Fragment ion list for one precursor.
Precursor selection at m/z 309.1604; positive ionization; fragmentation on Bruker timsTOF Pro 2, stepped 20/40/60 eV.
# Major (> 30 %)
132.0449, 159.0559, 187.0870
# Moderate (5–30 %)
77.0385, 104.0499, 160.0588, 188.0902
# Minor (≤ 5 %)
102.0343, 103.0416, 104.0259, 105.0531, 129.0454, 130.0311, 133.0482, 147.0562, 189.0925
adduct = [M+H]+
precursor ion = C19H21N2O2+
fragments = 187.0870 C11H11N2O+, 159.0559 C9H7N2O+, 77.0385 C6H5+
formula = C19H20N2O2
rdbe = 11
smiles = Cc1ccc(C)c(OCCCn2ncc3ccccc3c2=O)c1
name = 2-[3-(2,5-dimethylphenoxy)propyl]-1,2-dihydrophthalazin-1-one
